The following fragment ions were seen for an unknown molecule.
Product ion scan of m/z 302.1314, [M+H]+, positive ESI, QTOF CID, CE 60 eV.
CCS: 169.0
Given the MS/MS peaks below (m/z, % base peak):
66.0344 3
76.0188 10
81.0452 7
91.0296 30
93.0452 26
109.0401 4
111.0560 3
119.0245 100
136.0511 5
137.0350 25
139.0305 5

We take [M+H]+, so the intact neutral weighs 302.1314 - 1.0073 = 301.1241 Da.
Elemental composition C13H17F2N3O3 (+1.1 ppm, RDBE 6), picked from 32 formulas within 10 ppm.
Candidate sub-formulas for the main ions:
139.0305 C6H4FN2O+, loss of C7H14FNO2
137.0350 C6H5N2O2+, loss of C7H13F2NO
136.0511 C6H6N3O+, loss of C7H12F2O2
119.0245 C6H3N2O+, loss of C7H15F2NO2
109.0401 C5H5N2O+, loss of C8H13F2NO2
93.0452 C5H5N2+, loss of C8H13F2NO3
91.0296 C5H3N2+, loss of C8H15F2NO3
81.0452 C4H5N2+, loss of C9H13F2NO3
Identified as CCC1OCCC1NC(=O)Nc1ccc(OC(F)F)nc1 (molecular formula C13H17F2N3O3).
